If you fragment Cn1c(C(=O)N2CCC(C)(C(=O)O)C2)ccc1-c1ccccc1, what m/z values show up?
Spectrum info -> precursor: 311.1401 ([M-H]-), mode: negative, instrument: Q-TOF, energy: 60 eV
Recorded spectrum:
S (>30%) at m/z 154.0658 [C11H8N-].
M (5-30%) at m/z 140.0509 [C10H6N-], 156.0804 [C11H10N-].
W (<5%) at m/z 142.0668 [C10H8N-].
Ion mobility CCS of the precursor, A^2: 178.9
